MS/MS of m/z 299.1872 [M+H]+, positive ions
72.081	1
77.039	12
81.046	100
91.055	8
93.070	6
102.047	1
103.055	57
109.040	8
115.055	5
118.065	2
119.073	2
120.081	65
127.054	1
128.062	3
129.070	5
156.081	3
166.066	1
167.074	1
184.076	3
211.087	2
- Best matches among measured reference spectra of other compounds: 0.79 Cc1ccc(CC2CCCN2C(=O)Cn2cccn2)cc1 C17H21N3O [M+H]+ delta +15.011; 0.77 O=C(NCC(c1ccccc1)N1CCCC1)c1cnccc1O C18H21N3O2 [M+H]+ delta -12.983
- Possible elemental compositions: C17H22N4O (+1.9 ppm), C15H27N2O2P (-3.7 ppm), C11H27ClN4O3 (+9.2 ppm); 18 CHNOPSFCl formulas within 10 ppm
- Best-fit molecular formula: C17H22N4O
- Top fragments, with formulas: 120.081 C8H10N+; 109.040 C5H5N2O+; 103.055 C8H7+; 81.046 C4H5N2+; 77.039 C6H5+
- Diagnostic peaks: 91.055 = benzyl/tropylium, 77.039 = phenyl
- Give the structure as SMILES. O=C(Cc1ccn[nH]1)NCC(c1ccccc1)N1CCCC1
- Which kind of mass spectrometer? Bruker timsTOF Pro 2
- CE: 60 eV
- CCS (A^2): 171.3
